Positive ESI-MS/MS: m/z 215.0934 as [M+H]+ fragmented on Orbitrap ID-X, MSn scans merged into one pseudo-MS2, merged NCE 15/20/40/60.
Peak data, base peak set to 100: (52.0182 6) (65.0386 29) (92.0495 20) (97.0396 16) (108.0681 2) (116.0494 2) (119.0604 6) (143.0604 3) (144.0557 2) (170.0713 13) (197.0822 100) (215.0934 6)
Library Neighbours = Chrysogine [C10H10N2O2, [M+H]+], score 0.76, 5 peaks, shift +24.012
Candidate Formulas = C8H11FN4O2 (-2.2 ppm), C11H10N4O (+3.1 ppm), C7H15FO6 (+4.0 ppm), C9H15N2O2P (-4.6 ppm)
Formula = C11H10N4O
Precursor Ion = C11H11N4O+
Fragments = 197.0822 C11H9N4+; 170.0713 C10H8N3+; 119.0604 C7H7N2+; 92.0495 C6H6N+
Smiles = Nc1ccccc1NC(=O)c1cnccn1
Name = BG45
